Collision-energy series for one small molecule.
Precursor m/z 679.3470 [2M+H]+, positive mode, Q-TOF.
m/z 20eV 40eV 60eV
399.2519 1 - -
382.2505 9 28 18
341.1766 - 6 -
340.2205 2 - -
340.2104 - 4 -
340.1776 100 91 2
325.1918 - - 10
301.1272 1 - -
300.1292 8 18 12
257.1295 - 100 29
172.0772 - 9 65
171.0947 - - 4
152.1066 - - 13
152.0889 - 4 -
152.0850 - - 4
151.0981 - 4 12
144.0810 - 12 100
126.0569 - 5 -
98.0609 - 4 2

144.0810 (C10H10N+) becomes the base peak at high energy, while 340.1776 (C18H22N5O2+) holds that role at low energy.
Which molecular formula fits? C18H21N5O2. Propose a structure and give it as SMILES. Cc1cn(CC(=O)NCCCC(=O)Nc2cn[nH]c2)c2ccccc12.
